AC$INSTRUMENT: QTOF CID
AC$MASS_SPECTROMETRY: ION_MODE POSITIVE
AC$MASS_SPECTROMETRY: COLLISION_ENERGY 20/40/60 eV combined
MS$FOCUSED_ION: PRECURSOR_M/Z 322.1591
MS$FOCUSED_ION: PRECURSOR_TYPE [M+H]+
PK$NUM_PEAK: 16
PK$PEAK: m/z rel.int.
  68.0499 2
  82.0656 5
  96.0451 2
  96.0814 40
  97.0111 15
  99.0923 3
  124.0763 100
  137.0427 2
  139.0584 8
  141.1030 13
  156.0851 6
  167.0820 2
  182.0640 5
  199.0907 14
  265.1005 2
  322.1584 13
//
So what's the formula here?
C16H23N3O2S
Q: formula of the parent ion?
C16H24N3O2S+
Identify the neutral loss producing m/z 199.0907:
C7H9NO
In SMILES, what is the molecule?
CC(CNC(=O)NC1CC(=O)N(C2CC2)C1)Cc1cccs1
